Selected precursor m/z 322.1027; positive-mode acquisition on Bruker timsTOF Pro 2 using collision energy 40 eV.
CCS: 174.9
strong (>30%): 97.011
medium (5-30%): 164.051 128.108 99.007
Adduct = [M+H]+
Formula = C15H16FN3O2S
Precursor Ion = C15H17FN3O2S+
Fragments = 164.051 C9H7FNO+; 97.011 C5H5S+
Smiles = Cc1c(F)cc(C(N)=O)cc1NCC(=O)NCc1cccs1
